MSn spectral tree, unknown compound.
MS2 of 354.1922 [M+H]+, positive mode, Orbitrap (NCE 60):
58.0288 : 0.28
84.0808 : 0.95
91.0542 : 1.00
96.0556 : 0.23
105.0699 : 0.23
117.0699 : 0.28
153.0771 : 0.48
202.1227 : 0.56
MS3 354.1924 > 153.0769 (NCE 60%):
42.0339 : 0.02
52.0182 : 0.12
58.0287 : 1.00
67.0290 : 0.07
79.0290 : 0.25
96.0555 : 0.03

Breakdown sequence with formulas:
C19H24N5O2+ -(C13H15NO)-> C6H9N4O+
Which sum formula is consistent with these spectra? C19H23N5O2
2D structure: CNC(=O)c1ccc(NC(=O)N2CCCC2(C)Cc2ccccc2)nn1
